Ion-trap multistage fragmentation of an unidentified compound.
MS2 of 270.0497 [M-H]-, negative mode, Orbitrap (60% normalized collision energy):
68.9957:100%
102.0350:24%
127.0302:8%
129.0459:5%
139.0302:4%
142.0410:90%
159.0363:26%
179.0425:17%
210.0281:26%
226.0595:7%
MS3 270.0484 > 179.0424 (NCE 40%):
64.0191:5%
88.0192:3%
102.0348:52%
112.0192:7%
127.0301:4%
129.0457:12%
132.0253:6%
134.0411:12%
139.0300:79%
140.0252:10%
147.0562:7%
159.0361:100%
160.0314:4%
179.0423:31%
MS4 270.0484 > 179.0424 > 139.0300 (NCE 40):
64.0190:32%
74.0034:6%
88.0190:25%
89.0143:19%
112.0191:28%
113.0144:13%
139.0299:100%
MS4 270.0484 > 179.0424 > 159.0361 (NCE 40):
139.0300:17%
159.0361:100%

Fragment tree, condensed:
C11H7F3N3O2- -(C2H2FNO2)-> C9H5F2N2- -(F2H2)-> C9H3N2-
C11H7F3N3O2- -(C2H2FNO2)-> C9H5F2N2- -(FH)-> C9H4FN2-
FORMULA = C11H8F3N3O2
SMILES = O=C(O)CNc1nc(C(F)(F)F)nc2ccccc12
